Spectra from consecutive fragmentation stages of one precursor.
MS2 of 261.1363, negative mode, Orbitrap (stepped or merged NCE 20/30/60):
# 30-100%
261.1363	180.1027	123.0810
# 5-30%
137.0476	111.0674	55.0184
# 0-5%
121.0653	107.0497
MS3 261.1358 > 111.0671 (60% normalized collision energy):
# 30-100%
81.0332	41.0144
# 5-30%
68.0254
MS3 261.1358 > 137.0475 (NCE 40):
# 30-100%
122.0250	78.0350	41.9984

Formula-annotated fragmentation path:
C13H17N4O2- -(C9H10O2)-> C4H7N4-
C13H17N4O2- -(C8H12O)-> C5H5N4O-
1. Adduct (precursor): [M-H]-
2. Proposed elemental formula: C13H18N4O2
3. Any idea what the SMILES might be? Cc1oc(C(C)C)cc1C(=O)N(C)Cc1ncn[nH]1
